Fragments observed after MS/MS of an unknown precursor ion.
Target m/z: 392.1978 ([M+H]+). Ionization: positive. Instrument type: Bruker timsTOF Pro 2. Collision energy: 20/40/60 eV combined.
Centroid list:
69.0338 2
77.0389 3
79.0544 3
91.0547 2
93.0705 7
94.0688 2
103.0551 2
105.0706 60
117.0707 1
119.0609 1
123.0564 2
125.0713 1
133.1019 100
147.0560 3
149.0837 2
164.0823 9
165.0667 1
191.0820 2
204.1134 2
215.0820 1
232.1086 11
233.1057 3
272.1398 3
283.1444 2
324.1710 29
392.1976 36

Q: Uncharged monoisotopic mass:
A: 391.1896
Q: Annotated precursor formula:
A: C23H26N3O3+
Q: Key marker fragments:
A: 77.0389 = phenyl
Q: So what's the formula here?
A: C23H25N3O3
Q: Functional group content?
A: amide; benzene ring
Q: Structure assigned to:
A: N-{4-[(5-cyclopropyl-1,2,4-oxadiazol-3-yl)methoxy]phenyl}-2-methyl-2-(4-methylphenyl)propanamide
Q: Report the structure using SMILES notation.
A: Cc1ccc(C(C)(C)C(=O)Nc2ccc(OCc3noc(C4CC4)n3)cc2)cc1
